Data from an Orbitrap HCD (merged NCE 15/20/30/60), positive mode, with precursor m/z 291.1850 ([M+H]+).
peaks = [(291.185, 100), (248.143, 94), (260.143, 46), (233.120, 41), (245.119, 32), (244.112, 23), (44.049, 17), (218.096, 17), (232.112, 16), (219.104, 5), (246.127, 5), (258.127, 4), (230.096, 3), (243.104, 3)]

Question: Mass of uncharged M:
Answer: 290.1783
Question: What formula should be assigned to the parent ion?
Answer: C20H23N2+
Question: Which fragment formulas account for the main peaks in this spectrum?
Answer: 260.143 C19H18N+, 248.143 C18H18N+, 245.119 C18H15N+, 244.112 C18H14N+, 233.120 C17H15N+, 232.112 C17H14N+, 218.096 C16H12N+, 44.049 C2H6N+
Question: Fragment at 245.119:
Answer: C18H15N+
Question: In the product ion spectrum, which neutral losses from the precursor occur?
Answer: CH5N (methylamine) to 260.143
Question: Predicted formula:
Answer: C20H22N2
Question: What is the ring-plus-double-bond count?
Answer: 11
Question: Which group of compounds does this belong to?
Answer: Benzocycloheptapyridines
Question: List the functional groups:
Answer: tertiary amine, benzene ring, pyridine
Question: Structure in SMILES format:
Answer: CN1CCC(=C2c3ccccc3CCc3cccnc32)CC1
Question: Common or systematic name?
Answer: Azatadine
